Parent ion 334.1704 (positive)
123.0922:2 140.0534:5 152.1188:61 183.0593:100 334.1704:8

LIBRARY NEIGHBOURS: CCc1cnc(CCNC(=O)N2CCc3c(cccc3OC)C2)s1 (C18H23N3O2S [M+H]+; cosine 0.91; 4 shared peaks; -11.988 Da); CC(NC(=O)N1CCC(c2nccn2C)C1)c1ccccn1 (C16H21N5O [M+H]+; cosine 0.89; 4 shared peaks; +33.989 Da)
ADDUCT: [M+H]+
FORMULA: C16H23N5OS
FRAGMENTS: 183.0593 C8H11N2OS+; 152.1188 C8H14N3+; 140.0534 C7H10NS+
RDBE: 8
SMILES: Cc1cnc(C(C)CNC(=O)N2CCC(c3cnn(C)c3)C2)s1
NAME: N-[2-(5-methyl-1,3-thiazol-2-yl)propyl]-3-(1-methyl-1H-pyrazol-4-yl)pyrrolidine-1-carboxamide
INSTRUMENT: Bruker timsTOF Pro 2
COLLISION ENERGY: 20 eV
CCS: 183.0
